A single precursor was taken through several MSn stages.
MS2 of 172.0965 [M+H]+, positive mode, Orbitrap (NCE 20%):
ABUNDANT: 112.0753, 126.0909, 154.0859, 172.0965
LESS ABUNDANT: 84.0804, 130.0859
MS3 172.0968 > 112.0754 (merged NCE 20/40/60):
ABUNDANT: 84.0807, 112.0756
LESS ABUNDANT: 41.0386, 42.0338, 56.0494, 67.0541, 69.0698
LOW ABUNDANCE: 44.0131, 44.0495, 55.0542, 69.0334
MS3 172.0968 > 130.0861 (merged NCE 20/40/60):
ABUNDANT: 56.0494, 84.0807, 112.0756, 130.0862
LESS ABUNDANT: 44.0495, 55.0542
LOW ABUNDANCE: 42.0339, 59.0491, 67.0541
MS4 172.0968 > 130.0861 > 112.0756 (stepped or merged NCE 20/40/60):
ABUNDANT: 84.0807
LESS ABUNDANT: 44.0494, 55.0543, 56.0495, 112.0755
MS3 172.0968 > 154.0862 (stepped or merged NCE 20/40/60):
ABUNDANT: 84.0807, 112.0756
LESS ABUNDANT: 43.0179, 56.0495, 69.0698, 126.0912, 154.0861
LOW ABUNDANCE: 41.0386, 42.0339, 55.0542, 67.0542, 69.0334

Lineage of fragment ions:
C8H14NO3+ -(C2H4O2)-> C6H10NO+
C8H14NO3+ -(C2H2O)-> C6H12NO2+ -(H2O)-> C6H10NO+
C8H14NO3+ -(H2O)-> C8H12NO2+
Molecular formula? C8H13NO3. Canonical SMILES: CC(=O)N1CCCC(C(=O)O)C1.
